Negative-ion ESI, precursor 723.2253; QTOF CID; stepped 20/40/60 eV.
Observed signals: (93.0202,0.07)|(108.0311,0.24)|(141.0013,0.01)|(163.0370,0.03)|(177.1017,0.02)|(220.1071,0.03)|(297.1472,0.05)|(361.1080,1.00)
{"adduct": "[2M-H]-", "formula": "C15H18N6O3S", "smiles": "CC(C)(C)C(NS(=O)(=O)c1ccccc1)c1nc(-c2nnc[nH]2)no1"}
